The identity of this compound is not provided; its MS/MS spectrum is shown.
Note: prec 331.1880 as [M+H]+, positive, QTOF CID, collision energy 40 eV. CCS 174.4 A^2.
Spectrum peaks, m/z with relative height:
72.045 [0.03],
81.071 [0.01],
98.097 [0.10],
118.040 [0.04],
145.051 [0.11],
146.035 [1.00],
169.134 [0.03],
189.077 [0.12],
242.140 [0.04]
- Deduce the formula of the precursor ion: C16H23N6O2+
- Determine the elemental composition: C16H22N6O2
- Detected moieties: amide; urea; piperazine; pyrazole; pyrimidine
- Proposed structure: N(C)(C)C(=O)N1CCN(C(=O)c2cnn3cccnc23)C(C)(C)C1
